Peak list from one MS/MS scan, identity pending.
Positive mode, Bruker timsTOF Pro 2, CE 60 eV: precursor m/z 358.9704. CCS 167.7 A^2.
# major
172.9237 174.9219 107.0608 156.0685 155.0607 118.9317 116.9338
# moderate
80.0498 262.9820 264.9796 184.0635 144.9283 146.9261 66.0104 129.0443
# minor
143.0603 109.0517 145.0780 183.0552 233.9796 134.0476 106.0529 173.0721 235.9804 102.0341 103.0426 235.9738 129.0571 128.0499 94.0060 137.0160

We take [M+H]+, so the intact neutral weighs 358.9704 - 1.0073 = 357.9631 Da.
Elemental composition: C12H11BrN2O4S, +2.3 ppm, RDBE 8.
Product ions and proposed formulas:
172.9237 C5H2BrO2+, loss of C7H10N2O2S
156.0685 C10H8N2+, loss of C2H4BrO4S
155.0607 C10H7N2+, loss of C2H5BrO4S
116.9338 C3H2Br+, loss of C9H10N2O4S
107.0608 C6H7N2+, loss of C6H5BrO4S
Output: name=5-bromo-N-(2-methanesulfonamidophenyl)furan-2-carboxamide; formula=C12H11BrN2O4S; smiles=CS(=O)(=O)Nc1ccccc1NC(=O)c1ccc(Br)o1
